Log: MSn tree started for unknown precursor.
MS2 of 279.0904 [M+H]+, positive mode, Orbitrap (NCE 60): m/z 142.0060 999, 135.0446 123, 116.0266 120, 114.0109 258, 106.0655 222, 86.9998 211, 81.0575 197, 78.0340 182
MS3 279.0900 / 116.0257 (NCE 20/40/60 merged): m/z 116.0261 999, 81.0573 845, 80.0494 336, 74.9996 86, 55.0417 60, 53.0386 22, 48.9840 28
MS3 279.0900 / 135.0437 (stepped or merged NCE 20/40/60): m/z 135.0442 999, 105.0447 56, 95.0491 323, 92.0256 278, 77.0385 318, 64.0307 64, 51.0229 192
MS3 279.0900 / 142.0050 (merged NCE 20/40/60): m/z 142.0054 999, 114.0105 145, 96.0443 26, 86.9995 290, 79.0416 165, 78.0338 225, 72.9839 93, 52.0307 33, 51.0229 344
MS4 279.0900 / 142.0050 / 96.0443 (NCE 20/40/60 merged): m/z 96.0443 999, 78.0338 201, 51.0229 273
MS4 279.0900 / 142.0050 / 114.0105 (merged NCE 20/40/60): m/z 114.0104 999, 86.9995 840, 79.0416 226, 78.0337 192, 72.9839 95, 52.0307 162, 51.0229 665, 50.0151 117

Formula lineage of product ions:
C14H16ClN2O2+, minus C9H9NO2 gives C5H7ClN+
C14H16ClN2O2+, minus C8H11NO gives C6H5ClNO+, minus CO gives C5H5ClN+
Identify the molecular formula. C14H15ClN2O2. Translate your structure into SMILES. Cn1cc(Cl)cc1C(=O)Nc1ccc(CCO)cc1.
